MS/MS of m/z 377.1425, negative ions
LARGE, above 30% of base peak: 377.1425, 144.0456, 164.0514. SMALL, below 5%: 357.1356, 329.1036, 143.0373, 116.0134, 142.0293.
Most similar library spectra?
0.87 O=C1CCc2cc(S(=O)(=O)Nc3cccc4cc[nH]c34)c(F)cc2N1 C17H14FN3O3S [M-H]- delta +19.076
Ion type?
[M-H]-
Suggest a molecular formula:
C21H19FN4O2
Structural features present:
amide, lactam, benzene ring, pyrazole, aryl fluoride
Proper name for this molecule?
7-fluoro-N-[1-methyl-3-(2-methylphenyl)-1H-pyrazol-5-yl]-2-oxo-1,2,3,4-tetrahydroquinoline-6-carboxamide
Give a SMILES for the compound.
Cc1ccccc1-c1cc(NC(=O)c2cc3c(cc2F)NC(=O)CC3)n(C)n1
Which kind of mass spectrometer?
Bruker timsTOF Pro 2
Collision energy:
stepped 20/40/60 eV
CCS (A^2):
212.8
